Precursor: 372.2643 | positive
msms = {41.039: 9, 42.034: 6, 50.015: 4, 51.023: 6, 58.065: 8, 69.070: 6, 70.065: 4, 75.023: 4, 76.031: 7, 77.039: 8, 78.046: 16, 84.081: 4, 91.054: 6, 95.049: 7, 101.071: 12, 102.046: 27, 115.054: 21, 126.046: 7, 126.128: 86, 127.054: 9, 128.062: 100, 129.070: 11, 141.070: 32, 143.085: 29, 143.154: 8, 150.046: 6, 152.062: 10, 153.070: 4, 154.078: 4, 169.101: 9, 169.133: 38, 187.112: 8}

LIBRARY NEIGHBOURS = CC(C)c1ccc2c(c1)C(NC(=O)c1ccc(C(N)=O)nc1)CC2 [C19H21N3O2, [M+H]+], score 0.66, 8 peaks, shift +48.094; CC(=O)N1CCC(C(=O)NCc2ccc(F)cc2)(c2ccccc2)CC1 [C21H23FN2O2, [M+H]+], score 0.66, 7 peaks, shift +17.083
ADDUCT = [M+H]+
CANDIDATE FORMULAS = C12H31F2N9O2 (+0.4 ppm), C22H33N3O2 (-0.7 ppm), C14H35ClFN7O (-1.5 ppm), C17H34ClN7 (+1.6 ppm), C19H34FN3O3 (-3.8 ppm); 11 CHNOPSFCl formulas within 5 ppm
FORMULA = C22H33N3O2
SMILES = CC(CN1CCCCC1)NC(=O)NC1c2ccccc2CC12CCOCC2
NAME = 3-{1,3-dihydrospiro[indene-2,4'-oxan]-3-yl}-1-[1-(piperidin-1-yl)propan-2-yl]urea
INSTRUMENT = Orbitrap ID-X, MSn scans merged into one pseudo-MS2
COLLISION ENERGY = stepped or merged NCE 20/30/40/45/60
